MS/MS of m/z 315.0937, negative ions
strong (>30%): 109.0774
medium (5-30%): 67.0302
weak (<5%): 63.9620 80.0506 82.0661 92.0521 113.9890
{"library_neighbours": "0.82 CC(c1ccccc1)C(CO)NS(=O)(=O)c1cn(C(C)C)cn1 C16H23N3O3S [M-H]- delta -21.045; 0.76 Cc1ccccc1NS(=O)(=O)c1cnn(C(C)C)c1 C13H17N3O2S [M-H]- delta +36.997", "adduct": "[M-H]-", "neutral_mass": "316.1005", "candidate_formulas": "C20H13FN2O (-0.7 ppm), C12H17FN4O3S (+1.4 ppm), C11H19ClF2N2O4 (+2.6 ppm), C9H15F3N4O5 (+4.8 ppm), C9H21FN4O3S2 (-9.3 ppm); 61 CHNOPSFCl formulas within 10 ppm", "formula": "C12H17FN4O3S", "fragments": "109.0774 C6H9N2-, 82.0661 C5H8N-, 67.0302 C3H3N2-, 63.9620 O2S-", "smiles": "CC(C)n1cc(S(=O)(=O)Nc2cc(C(C)(C)F)on2)cn1", "instrument": "Bruker timsTOF Pro 2", "collision_energy": "60 eV", "ccs": "173.6"}
